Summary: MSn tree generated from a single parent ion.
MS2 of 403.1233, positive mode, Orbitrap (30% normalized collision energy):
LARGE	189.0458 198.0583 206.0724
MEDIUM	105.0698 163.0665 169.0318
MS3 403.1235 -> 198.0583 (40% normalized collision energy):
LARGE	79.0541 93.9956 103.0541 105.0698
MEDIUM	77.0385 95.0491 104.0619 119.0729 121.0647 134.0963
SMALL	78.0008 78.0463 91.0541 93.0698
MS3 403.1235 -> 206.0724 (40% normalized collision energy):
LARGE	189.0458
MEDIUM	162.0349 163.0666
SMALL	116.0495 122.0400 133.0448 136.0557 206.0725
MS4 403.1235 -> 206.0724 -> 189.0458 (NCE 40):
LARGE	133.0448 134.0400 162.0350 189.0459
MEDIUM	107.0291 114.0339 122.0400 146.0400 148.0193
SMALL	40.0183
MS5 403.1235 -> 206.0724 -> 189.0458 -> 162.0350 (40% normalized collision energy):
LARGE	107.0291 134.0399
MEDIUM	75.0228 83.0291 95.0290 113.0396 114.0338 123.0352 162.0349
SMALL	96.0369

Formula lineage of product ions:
C19H20FN4O3S+ -(C10H8FN3O)-> C9H12NO2S+
C19H20FN4O3S+ -(C9H11NO2S)-> C10H9FN3O+ -(H3N)-> C10H6FN2O+ -(CHN)-> C9H5FNO+
Question: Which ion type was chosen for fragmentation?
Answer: [M+H]+
Question: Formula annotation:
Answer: C19H19FN4O3S
Question: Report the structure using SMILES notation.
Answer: CNS(=O)(=O)c1cccc(C(C)NC(=O)c2cn[nH]c2-c2ccccc2F)c1
